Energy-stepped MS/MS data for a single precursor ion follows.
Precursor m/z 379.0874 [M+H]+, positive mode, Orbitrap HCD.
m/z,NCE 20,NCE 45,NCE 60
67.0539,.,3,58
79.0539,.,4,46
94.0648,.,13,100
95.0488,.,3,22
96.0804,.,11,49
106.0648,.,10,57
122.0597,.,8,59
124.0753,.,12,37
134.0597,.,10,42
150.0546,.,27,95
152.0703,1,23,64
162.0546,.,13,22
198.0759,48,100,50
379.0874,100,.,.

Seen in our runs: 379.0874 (C18H20ClN2O3S+) tops the low-energy scan, 94.0648 (C6H8N+) tops the high-energy scan.
formula: C18H19ClN2O3S
smiles: O=C(c1coc(C2CCOCC2)n1)N1CCCSc2ccc(Cl)cc21
name: 7-chloro-5-[2-(oxan-4-yl)-1,3-oxazole-4-carbonyl]-2,3,4,5-tetrahydro-1,5-benzothiazepine
